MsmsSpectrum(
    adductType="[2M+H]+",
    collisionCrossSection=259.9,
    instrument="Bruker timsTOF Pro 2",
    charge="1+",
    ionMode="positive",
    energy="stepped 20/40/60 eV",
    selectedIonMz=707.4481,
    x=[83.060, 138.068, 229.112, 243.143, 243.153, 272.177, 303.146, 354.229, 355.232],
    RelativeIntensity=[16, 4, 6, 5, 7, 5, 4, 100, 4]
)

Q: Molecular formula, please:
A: C20H27N5O
Q: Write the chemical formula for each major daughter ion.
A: 354.229 C20H28N5O+; 272.177 C16H22N3O+; 138.068 C6H8N3O+; 83.060 C4H7N2+
Q: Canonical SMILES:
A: Cn1cncc1CNC(=O)N1CCC2(CCN(Cc3ccccc3)C2)C1
